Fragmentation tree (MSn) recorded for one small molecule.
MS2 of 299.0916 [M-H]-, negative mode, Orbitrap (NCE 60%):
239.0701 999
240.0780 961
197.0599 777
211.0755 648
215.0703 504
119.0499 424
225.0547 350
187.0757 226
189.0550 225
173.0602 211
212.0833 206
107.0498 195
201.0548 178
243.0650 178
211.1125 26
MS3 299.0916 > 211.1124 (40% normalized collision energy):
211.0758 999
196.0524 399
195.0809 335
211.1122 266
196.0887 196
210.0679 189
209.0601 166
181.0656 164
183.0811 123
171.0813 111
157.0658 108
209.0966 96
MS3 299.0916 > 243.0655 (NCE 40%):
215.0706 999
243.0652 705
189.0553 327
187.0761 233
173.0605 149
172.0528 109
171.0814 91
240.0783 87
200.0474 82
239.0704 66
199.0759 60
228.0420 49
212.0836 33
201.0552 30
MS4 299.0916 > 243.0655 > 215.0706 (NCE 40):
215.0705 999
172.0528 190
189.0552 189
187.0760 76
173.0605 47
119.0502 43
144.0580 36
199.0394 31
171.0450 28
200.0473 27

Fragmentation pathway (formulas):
C17H15O5- -(C2O4)-> C15H15O-
C17H15O5- -(C3H4O)-> C14H11O4- -(CO)-> C13H11O3-
- Give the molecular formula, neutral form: C17H16O5
- Predicted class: Phenylpropanoids and polyketides > Depsides and depsidones
- Structure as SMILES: Cc1cc(O)c(C)c2c1Oc1c(C)c(O)cc(C)c1C(=O)O2
